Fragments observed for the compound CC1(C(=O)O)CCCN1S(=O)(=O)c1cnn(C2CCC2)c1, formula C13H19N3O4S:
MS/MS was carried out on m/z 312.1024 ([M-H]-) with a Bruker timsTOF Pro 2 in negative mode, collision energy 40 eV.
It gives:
m/e, rel_int, assignment
93.045, 0.157, C5H5N2-
121.077, 1.000, C7H9N2-
185.039, 0.355, C7H9N2O2S-
Ion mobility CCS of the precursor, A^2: 166.7
